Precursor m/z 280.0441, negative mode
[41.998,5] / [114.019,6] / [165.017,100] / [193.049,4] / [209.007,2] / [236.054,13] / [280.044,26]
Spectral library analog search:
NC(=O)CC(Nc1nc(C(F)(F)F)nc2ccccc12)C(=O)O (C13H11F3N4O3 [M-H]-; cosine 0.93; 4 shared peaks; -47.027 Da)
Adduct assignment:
[M-H]-
Neutral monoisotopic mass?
281.0522
Candidate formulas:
C7H15Cl2F2N3O2 (+1.6 ppm), C13H12FNO3S (-2.9 ppm), C8H15N3O4S2 (+3.5 ppm); 19 CHNOPSFCl formulas within 5 ppm
Give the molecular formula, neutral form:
C13H12FNO3S
Fragment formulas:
236.054 C12H11FNOS-; 165.017 C9H6FS-; 114.019 C4H4NO3-
Q: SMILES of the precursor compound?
Cc1c(C(=O)NC(C)C(=O)O)sc2ccc(F)cc12
Instrument:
Orbitrap ID-X
Collision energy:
20% (normalized)
